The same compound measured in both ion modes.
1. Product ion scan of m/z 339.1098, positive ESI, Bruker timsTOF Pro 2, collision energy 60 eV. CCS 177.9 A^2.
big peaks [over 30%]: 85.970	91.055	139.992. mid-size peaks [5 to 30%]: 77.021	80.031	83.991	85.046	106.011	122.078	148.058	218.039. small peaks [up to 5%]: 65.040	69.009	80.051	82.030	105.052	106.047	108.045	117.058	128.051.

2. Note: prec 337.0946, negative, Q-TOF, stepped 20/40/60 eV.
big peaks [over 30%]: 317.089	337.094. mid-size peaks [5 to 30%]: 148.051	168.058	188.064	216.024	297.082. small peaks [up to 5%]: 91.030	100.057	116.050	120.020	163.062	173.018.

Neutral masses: 338.1025 from 339.1098 as [M+H]+; 338.1019 from 337.0946 as [M-H]-.
{"formula": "C15H16F2N4OS", "fragments": "from the [M-H]- precursor, 317.089 C15H14FN4OS-, 297.082 C15H13N4OS-, 216.024 C10H6N3OS-", "smiles": "O=C(Nc1nnc(Cc2ccccc2)s1)N1CCCC1C(F)F"}
